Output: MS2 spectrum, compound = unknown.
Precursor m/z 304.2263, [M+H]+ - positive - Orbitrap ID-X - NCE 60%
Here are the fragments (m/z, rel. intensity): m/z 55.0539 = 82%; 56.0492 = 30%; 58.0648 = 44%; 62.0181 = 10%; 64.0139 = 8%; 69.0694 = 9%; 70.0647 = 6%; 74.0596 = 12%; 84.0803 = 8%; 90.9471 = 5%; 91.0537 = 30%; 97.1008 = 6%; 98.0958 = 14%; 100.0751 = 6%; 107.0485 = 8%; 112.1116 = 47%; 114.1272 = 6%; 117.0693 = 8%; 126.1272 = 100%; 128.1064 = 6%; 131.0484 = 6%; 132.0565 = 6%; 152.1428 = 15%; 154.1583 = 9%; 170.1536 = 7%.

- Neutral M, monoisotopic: 303.2198
- What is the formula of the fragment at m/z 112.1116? C7H14N+
- Diagnostic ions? 91.0537 = benzyl/tropylium
- Predicted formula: C19H29NO2
- Rings/DBs: 6
- Structure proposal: C=CCc1ccccc1OCC(O)CN1C(C)CCCC1C
